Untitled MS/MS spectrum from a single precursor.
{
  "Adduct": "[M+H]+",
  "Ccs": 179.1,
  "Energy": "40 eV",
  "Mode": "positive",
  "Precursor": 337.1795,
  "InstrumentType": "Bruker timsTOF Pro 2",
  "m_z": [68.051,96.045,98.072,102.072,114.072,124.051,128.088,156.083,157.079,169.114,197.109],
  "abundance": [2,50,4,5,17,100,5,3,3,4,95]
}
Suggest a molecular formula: C15H21FN6O2. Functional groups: tertiary amine; urea; pyrrolidine; pyrazole. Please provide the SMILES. Cc1cc(CN2CC(F)CC2CNC(=O)Nc2ccnn2C)on1.
